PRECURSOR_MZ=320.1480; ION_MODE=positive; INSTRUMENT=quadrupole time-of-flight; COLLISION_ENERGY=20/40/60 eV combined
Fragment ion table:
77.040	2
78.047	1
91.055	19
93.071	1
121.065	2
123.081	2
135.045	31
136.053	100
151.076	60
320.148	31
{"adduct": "[M+H]+", "formula": "C15H20F3NO3", "smiles": "c1ccc(OC)c(OC)c1CN1CCC(O)(C(F)(F)F)CC1", "name": "1-[(2,3-dimethoxyphenyl)methyl]-4-(trifluoromethyl)piperidin-4-ol"}
